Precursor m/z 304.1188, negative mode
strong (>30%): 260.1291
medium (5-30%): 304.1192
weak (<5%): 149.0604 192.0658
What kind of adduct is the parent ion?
[M-H]-
What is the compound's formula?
C16H19NO5
Identify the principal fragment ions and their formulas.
260.1291 C15H18NO3-
Common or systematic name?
2-[1-(3,4-dihydro-2H-1,5-benzodioxepine-7-carbonyl)pyrrolidin-2-yl]acetic acid
Structure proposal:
C1CCC(CC(=O)O)N1C(=O)c1ccc2c(c1)OCCCO2
MS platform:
Bruker timsTOF Pro 2
Collision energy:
20 eV
CCS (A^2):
169.8
